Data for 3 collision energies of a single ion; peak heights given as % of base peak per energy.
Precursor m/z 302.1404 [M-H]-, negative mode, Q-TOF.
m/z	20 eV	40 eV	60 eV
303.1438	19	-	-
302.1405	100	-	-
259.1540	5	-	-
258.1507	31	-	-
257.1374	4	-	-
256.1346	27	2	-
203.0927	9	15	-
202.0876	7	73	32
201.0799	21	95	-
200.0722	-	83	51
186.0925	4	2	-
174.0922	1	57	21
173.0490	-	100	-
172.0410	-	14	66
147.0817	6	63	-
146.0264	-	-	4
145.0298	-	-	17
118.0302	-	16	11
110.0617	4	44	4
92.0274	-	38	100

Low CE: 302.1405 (C17H20NO4-) most intense. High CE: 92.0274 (C6H4O-) most intense.
fragments: 258.1507 C16H20NO2-, 256.1346 C16H18NO2-, 202.0876 C12H12NO2-, 201.0799 C12H11NO2-, 200.0722 C12H10NO2-, 174.0922 C11H12NO-, 173.0490 C10H7NO2-, 172.0410 C10H6NO2-
formula: C17H21NO4
smiles: O=C(O)C1CCCCN1C(=O)c1ccc(OCC2CC2)cc1
